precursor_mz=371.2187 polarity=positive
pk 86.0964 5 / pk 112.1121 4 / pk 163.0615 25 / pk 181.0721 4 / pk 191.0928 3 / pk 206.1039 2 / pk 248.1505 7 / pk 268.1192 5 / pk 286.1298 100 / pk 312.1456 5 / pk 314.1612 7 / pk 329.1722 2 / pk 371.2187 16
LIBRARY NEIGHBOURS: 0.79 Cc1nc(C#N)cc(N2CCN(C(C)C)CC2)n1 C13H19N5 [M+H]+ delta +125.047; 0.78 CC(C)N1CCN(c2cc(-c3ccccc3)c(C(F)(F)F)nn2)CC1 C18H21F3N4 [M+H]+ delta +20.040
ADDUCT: [M+H]+
FORMULA: C19H26N6O2
GROUPS: amide, methoxy, tertiary amine, benzene ring, piperazine, pyrimidine
NAME: 4-amino-N-(4-methoxyphenyl)-2-[4-(propan-2-yl)piperazin-1-yl]pyrimidine-5-carboxamide
SMILES: COc1ccc(NC(=O)c2cnc(N3CCN(C(C)C)CC3)nc2N)cc1
INSTRUMENT: Orbitrap ID-X
COLLISION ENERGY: NCE 30
